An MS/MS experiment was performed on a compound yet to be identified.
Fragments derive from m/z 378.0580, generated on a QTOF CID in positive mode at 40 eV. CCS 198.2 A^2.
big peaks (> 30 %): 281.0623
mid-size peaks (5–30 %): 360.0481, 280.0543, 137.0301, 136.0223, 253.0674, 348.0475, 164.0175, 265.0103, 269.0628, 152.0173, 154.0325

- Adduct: [M+H]+
- Formula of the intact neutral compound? C16H15N3O4S2
- SMILES: CS(=O)(=O)c1ccc(-c2noc(-c3cnc(C4CCCO4)s3)n2)cc1
